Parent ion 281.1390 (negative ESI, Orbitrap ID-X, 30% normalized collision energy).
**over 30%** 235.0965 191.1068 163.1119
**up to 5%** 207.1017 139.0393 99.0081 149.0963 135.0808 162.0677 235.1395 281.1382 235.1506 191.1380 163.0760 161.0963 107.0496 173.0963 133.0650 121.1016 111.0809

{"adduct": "[M-H]-", "neutral_losses": "C2H6O (ethanol) to 235.0965", "formula": "C15H22O5", "smiles": "CCOC(=O)C1C2CCC(=O)C2CC(CC)C1C(=O)O"}
